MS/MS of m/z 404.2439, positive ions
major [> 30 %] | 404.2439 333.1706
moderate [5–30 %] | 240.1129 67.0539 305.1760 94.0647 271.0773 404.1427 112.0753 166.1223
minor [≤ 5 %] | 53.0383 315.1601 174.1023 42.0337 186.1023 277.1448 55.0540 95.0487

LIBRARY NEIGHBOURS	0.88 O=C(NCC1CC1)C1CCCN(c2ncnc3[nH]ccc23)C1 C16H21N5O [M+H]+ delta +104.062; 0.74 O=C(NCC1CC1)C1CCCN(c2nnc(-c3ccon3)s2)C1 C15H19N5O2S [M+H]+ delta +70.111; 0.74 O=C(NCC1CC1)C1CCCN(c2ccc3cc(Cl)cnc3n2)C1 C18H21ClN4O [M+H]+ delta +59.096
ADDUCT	[M+H]+
FORMULA	C24H29N5O
PRECURSOR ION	C24H30N5O+
FRAGMENTS	333.1706 C20H21N4O+, 305.1760 C19H21N4+, 112.0753 C6H10NO+, 94.0647 C6H8N+, 67.0539 C5H7+
RDBE	13
SMILES	Cc1ccc(-c2cc3c(N4CCCC(C(=O)NCC5CC5)C4)nccn3n2)c(C)c1
INSTRUMENT	Orbitrap ID-X
COLLISION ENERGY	stepped or merged NCE 20/45/60
